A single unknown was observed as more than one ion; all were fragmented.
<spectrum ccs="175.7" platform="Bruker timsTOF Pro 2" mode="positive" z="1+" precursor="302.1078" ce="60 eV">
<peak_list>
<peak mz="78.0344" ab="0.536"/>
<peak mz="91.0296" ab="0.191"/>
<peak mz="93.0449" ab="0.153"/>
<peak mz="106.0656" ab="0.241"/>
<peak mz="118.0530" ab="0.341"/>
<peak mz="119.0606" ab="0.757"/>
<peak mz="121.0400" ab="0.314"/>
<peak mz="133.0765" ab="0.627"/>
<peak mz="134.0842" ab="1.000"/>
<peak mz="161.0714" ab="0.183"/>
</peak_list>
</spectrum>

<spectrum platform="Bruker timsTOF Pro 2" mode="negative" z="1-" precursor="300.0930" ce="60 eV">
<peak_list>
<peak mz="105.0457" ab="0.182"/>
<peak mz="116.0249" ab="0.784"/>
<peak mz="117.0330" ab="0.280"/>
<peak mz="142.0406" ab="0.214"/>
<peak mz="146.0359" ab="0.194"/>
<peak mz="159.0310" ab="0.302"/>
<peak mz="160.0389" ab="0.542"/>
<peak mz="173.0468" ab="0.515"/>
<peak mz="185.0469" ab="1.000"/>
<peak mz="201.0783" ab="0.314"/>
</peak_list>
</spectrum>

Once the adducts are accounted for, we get 301.1005 from 302.1078 as [M+H]+; 301.1003 from 300.0930 as [M-H]-.
formula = C14H15N5OS
fragments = from the [M-H]- precursor, 146.0359 C7H4N3O-, 142.0406 C8H4N3-, 116.0249 C6H2N3-, 105.0457 C6H5N2-
smiles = O=C(Nc1nnc(C2CC2)s1)c1ccc(NC2CC2)nc1
